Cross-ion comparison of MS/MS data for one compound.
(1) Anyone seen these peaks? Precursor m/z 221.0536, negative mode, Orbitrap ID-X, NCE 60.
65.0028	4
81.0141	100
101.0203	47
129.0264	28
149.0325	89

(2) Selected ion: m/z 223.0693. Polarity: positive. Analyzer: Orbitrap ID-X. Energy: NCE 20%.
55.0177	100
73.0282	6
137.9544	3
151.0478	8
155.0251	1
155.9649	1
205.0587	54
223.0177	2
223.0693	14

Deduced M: 222.0609 from 221.0536 as [M-H]-; 222.0620 from 223.0693 as [M+H]+.
{"formula": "C8H9F3N2O2", "fragments": "from the [M+H]+ precursor, 205.0587 C8H8F3N2O+; 151.0478 C5H6F3N2+; 73.0282 C3H5O2+; 55.0177 C3H3O+", "smiles": "Cc1cc(C(F)(F)F)nn1CCC(=O)O"}
